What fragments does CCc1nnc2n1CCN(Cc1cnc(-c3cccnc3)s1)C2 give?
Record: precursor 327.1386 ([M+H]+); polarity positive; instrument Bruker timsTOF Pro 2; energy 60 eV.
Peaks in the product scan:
**SMALL PEAKS, up to 5%** 98.072 [C4H8N3+] 109.065 [C5H7N3+] 110.072 [C5H8N3+] 123.014 [C6H5NS+] 123.068 [C5H7N4+] 137.086
**MID-SIZE PEAKS, 5 to 30%** 70.997 96.057 [C4H6N3+] 105.046 [C6H5N2+] 111.080 [C5H9N3+] 131.061 136.088 [C7H10N3+] 151.099 [C7H11N4+] 163.034 [C8H7N2S+]
**BIG PEAKS, over 30%** 124.088 [C6H10N3+] 175.033 [C9H7N2S+]
CCS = 182.8
